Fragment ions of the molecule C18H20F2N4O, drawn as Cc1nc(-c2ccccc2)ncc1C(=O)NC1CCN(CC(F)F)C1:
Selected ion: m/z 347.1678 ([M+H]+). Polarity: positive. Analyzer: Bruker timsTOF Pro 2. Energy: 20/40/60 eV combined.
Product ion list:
104.050  6; 115.055  3; 117.058  4; 134.079  6 <C6H10F2N+>; 142.066  15 <C7H9FNO+>; 169.077  20; 197.072  100 <C12H9N2O+>; 347.169  52 <C18H21F2N4O+>
CCS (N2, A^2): 187.8
